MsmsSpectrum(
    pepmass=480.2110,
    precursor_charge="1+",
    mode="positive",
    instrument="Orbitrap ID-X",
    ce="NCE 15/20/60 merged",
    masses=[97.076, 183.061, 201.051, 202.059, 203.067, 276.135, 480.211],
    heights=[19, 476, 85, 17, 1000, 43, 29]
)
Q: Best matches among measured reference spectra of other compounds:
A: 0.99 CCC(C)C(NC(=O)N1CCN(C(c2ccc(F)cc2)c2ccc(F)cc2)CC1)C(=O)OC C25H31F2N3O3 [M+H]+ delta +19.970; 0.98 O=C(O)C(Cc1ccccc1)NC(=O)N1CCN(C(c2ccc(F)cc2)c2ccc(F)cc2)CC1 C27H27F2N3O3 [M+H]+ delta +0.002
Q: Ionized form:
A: [M+H]+
Q: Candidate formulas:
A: C20H34ClN3O8 (+0.6 ppm), C15H39ClN7O2PS2 (+0.9 ppm), C20H27F2N9OS (+2.1 ppm), C27H27F2N3O3 (+3.5 ppm), C19H31F2N5O5S (+4.9 ppm); 116 CHNOPSFCl formulas within 5 ppm
Q: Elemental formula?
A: C27H27F2N3O3
Q: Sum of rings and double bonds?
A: 15
Q: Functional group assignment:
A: ester; amide; methoxy; tertiary amine; benzene ring; piperazine; aryl fluoride
Q: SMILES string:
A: COC(=O)c1ccccc1NC(=O)CN1CCN(C(c2ccc(F)cc2)c2ccc(F)cc2)CC1
